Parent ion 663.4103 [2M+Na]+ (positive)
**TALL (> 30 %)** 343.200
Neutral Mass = 320.2100
Formula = C18H28N2O3
Fragments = 343.200 C18H28N2NaO3+
Instrument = Bruker timsTOF Pro 2
Collision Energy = 40 eV
Ccs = 256.6
